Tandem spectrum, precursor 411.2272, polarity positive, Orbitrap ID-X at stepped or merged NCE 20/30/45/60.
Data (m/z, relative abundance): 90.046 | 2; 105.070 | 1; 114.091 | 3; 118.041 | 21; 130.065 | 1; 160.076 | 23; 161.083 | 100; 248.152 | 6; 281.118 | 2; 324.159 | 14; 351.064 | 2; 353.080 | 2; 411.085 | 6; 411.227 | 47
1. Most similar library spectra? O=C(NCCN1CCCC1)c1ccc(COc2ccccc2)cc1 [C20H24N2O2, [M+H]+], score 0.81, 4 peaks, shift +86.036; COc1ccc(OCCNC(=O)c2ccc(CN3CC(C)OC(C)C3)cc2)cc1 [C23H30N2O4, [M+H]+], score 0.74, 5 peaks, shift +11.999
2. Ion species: [M+H]+
3. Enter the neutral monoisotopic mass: 410.2206
4. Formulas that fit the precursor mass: C24H30N2O4 (-1.5 ppm), C16H32ClFN6O3 (-2.2 ppm), C23H33F2O2P (+3.2 ppm), C18H35ClN2O6 (+3.8 ppm); 37 CHNOPSFCl formulas within 5 ppm
5. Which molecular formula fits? C24H30N2O4
6. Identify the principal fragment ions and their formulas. 324.159 C20H22NO3+; 248.152 C14H20N2O2+; 161.083 C10H11NO+; 160.076 C10H10NO+; 118.041 C8H6O+
7. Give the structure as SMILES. CC1(C)Cc2cccc(OCc3ccc(C(=O)NCCN4CCOCC4)cc3)c2O1
